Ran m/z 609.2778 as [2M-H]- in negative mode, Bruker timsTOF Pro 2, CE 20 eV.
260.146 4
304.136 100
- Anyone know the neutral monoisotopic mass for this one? 305.1427
- From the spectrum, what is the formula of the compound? C17H20FNO3
- Which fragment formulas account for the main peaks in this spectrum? 304.136 C17H19FNO3-
